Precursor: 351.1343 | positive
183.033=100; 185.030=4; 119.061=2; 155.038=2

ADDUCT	[M+H]+
FORMULA	C15H19ClN6O2
FRAGMENTS	183.033 C8H8ClN2O+
SMILES	CN(C)c1ncc(C(=O)NCC2CCC(c3ncn[nH]3)O2)cc1Cl
INSTRUMENT	Bruker timsTOF Pro 2
COLLISION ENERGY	40 eV
CCS	186.8
